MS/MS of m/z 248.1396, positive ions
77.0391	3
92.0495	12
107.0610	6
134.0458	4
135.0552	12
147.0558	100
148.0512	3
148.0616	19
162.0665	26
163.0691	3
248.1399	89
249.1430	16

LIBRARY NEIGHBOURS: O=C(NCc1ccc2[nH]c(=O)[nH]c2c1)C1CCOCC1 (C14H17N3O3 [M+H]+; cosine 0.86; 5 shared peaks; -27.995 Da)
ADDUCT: [M+H]+
FORMULA: C13H17N3O2
FRAGMENTS: 162.0665 C8H8N3O+, 147.0558 C8H7N2O+, 135.0552 C7H7N2O+, 107.0610 C6H7N2+
SMILES: CC(C)(C)C(=O)NCc1ccc2[nH]c(=O)[nH]c2c1
NAME: 2,2-dimethyl-N-[(2-oxo-2,3-dihydro-1H-1,3-benzodiazol-5-yl)methyl]propanamide
INSTRUMENT: Bruker timsTOF Pro 2
COLLISION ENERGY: stepped 20/40/60 eV
CCS: 169.9
